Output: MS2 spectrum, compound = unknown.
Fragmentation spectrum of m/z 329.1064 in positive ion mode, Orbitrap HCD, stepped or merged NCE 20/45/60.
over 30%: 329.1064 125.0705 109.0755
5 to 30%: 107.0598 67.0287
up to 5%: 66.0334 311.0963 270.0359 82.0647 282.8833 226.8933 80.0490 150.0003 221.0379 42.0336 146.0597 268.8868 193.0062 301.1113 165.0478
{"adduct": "[M+H]+", "formula": "C16H16N4O2S", "smiles": "CCOc1ccc2nc(NC(=O)c3nc(C)cc(C)n3)sc2c1"}
